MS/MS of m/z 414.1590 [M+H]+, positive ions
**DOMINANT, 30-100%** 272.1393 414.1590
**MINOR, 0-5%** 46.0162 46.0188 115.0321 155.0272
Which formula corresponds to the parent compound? C20H23N5O3S
Ion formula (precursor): C20H24N5O3S+
Which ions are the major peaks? 272.1393 C15H18N3O2+; 115.0321 C4H7N2S+
Best-matching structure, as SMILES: Cc1csc(NC(=O)CN2CCC3(CC2)NC(=O)N(Cc2ccccc2)C3=O)n1
Instrument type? Orbitrap ID-X
Which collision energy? 20% (normalized)
